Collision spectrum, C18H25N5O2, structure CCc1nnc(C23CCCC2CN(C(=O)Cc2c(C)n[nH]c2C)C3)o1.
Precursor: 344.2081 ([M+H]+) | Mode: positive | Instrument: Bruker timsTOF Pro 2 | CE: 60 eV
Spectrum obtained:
0-5%: [79.0550 [C6H7+], 81.0707 [C6H9+], 99.0559 [C4H7N2O+], 108.0813 [C7H10N+], 125.0716 [C6H9N2O+], 152.1193 [C8H14N3+], 208.1448 [C11H18N3O+]]
5-30%: [110.0972 [C7H12N+], 165.1033 [C9H13N2O+], 179.1192 [C10H15N2O+]]
30-100%: [109.0769 [C6H9N2+]]
CCS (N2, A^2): 184.2
